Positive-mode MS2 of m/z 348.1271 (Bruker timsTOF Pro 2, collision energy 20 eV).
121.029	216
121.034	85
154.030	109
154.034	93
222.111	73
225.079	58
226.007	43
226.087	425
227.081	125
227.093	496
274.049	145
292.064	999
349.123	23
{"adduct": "[M+H]+", "candidate_formulas": "C18H21NO4S (+2.0 ppm), C12H23F2NO6S (-4.6 ppm), C9H26N5O3PS2 (-4.7 ppm), C10H26ClN5O2S2 (-5.2 ppm), C22H13N5 (+7.9 ppm); 72 CHNOPSFCl formulas within 10 ppm", "formula": "C18H21NO4S", "precursor_ion": "C18H22NO4S+", "fragments": "292.064 C14H14NO4S+; 227.093 C14H13NO2+; 226.087 C14H12NO2+; 225.079 C14H11NO2+; 154.034 C7H8NOS+; 121.029 C7H5O2+", "smiles": "c1ccc(CS(=O)(=O)C(C)(C)C)cc1NC(=O)c1ccccc1O"}
